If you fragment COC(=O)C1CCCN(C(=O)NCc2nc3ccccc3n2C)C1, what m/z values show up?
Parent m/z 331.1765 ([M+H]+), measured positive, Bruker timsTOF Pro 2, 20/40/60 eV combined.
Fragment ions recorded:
- 84.0814 : 2.1
- 128.0500 : 2.1
- 142.0866 : 3.5
- 144.1025 : 20.8
- 145.0766 : 97.7
- 188.0825 : 100.0
- 331.1769 : 4.8
Ion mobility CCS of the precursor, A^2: 176.8
